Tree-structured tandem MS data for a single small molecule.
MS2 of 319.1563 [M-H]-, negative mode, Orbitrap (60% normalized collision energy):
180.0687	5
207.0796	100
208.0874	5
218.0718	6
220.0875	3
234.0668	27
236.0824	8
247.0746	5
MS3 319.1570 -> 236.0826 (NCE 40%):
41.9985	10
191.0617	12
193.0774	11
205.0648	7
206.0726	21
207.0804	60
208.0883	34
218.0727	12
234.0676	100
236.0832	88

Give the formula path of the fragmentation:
C19H19N4O- -(C5H9N)-> C14H10N3O-
FORMULA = C19H20N4O
SMILES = c12ccccc1[nH]c(-c1ccc(NC(=O)C3CCCN3C)cc1)n2
